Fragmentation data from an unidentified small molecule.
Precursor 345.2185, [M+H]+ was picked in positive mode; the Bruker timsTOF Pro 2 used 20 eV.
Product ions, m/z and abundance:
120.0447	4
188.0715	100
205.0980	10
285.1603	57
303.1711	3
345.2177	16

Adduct [M+H]+ -> M = 345.2185 - 1.0073 = 344.2112 Da
26 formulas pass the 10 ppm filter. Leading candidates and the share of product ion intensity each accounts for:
C13H28N8OS +1.6 ppm, 100%
C20H28N2O3 +3.6 ppm, 100%
C10H26F2N8O3 +4.7 ppm, 98%
C15H29ClN6O +6.1 ppm, 98%
Coverage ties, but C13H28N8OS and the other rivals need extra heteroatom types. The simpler C20H28N2O3 is right (+3.6 ppm; RDBE 8).
Working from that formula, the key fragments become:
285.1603 C17H21N2O2+, loss of C3H8O
205.0980 C11H13N2O2+, loss of C9H16O
188.0715 C11H10NO2+, loss of C9H19NO
120.0447 C7H6NO+, loss of C13H23NO2
Possible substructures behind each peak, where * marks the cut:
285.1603 *C1CCC(NC(=O)c2ccc(NC(=O)C3CC3)cc2)CC1
205.0980 *NC(=O)c1ccc(NC(=O)C2CC2)cc1
188.0715 *C(=O)c1ccc(NC(=O)C2CC2)cc1
This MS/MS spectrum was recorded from CC(C)OC1CCC(NC(=O)c2ccc(NC(=O)C3CC3)cc2)CC1, which has the formula C20H28N2O3.
Some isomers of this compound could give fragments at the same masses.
